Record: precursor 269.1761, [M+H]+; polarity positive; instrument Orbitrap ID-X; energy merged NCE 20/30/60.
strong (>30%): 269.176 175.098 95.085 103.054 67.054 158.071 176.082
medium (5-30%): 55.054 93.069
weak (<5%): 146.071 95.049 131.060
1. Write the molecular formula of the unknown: C16H20N4
2. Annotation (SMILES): C1C2CCC1C(NCc1ncn(-c3ccccc3)n1)C2
